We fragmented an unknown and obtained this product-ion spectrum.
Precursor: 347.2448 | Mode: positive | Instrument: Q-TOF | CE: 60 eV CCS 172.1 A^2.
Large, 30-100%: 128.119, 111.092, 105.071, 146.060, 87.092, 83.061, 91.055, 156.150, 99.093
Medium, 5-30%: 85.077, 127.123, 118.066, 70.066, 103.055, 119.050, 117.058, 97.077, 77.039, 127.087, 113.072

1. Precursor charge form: [M+H]+
2. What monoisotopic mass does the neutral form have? 346.2369
3. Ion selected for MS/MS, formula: C19H31N4O2+
4. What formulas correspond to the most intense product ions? 128.119 C6H14N3+; 111.092 C6H11N2+; 105.071 C8H9+
5. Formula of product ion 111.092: C6H11N2+
6. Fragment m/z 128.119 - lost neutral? C13H17NO2
7. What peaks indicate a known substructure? 91.055 = benzyl/tropylium
8. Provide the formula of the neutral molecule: C19H30N4O2
9. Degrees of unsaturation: 7
10. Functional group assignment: secondary amine, tertiary amine, urea, benzene ring, piperazine, pyrrolidine
11. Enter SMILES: CCOCc1ccccc1CNC(=O)N1CCN(C2CCNC2)CC1
